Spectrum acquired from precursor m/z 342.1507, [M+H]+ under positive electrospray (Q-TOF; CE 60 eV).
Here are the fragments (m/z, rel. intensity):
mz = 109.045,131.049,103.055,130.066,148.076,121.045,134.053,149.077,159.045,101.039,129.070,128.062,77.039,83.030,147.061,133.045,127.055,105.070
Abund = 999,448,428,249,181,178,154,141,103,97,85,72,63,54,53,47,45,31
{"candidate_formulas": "C20H20FNO3 (+2.1 ppm), C11H25FN5O2PS (-4.8 ppm), C18H17F2N5 (-5.2 ppm); 51 CHNOPSFCl formulas within 10 ppm", "formula": "C20H20FNO3", "diagnostic_ions": "109.045 = fluorobenzyl", "smiles": "O=C(CCc1ccccc1C(=O)O)NC1(c2ccccc2F)CCC1"}
